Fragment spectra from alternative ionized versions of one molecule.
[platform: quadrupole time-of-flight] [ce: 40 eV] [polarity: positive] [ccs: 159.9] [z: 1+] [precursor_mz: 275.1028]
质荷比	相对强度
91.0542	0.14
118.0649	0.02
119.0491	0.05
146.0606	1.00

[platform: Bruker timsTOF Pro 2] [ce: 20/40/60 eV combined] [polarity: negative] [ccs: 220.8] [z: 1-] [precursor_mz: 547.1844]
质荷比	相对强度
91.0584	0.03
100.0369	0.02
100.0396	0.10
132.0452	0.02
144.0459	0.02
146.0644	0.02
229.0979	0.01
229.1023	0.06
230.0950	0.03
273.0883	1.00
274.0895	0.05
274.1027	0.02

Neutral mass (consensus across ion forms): 274.0955 from 275.1028 as [M+H]+; 274.0958 from 547.1844 as [2M-H]-
Q: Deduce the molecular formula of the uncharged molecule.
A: C14H14N2O4
Q: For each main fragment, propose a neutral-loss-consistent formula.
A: from the [2M-H]- precursor, 273.0883 C14H13N2O4-, 100.0396 C4H6NO2-
Q: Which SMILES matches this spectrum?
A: O=C(CN1Cc2ccccc2C1=O)NC1(C(=O)O)CC1
